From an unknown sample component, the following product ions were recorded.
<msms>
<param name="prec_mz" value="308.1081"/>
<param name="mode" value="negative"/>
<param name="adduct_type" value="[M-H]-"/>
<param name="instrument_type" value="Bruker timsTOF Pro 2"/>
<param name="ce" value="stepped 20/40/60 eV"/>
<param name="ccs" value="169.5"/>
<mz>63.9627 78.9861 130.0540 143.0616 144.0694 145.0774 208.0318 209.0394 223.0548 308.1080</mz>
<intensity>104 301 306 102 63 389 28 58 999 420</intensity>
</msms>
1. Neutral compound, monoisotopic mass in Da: 309.1147
2. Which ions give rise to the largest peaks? 223.0548 C10H11N2O2S-; 145.0774 C9H9N2-; 130.0540 C8H6N2-
3. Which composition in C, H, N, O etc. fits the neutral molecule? C14H19N3O3S
4. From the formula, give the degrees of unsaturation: 7
5. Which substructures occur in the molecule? amide, benzene ring, imidazole
6. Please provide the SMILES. CC(C)NC(=O)Cn1c(CS(C)(=O)=O)nc2ccccc21
